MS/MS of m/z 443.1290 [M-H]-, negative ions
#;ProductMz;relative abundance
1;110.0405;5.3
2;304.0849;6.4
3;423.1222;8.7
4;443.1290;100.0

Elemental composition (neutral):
C22H22ClFN4O3
Structural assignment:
O=C(CN1CCC2(CC1)NC(=O)N(Cc1ccc(Cl)cc1)C2=O)Nc1ccccc1F
Instrument:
Orbitrap ID-X
Collision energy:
NCE 20%
